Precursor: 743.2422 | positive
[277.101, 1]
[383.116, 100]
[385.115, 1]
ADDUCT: [2M+Na]+
FORMULA: C17H20N4O3S
SMILES: COc1ccc(-c2nc(CN(C)Cc3noc(C)n3)cs2)cc1OC
INSTRUMENT: Bruker timsTOF Pro 2
COLLISION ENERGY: 20 eV
CCS: 248.7
